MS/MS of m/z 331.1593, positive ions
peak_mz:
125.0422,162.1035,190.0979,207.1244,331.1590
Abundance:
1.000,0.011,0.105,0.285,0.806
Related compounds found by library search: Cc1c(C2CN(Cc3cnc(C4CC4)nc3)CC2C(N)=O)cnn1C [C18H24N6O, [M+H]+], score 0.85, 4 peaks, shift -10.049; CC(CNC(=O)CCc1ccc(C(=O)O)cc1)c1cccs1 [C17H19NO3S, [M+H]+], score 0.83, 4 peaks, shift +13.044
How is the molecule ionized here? [M+H]+
So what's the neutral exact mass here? 330.1514
What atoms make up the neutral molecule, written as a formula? C17H22N4OS
Fragment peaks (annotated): 207.1244 C10H15N4O+, 190.0979 C10H12N3O+, 125.0422 C7H9S+
What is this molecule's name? 1-(pyrazin-2-yl)-N-[2-(thiophen-2-yl)propan-2-yl]piperidine-4-carboxamide
What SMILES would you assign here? CC(C)(NC(=O)C1CCN(c2cnccn2)CC1)c1cccs1
Instrument: Bruker timsTOF Pro 2
CE: 20 eV
CCS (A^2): 171.7
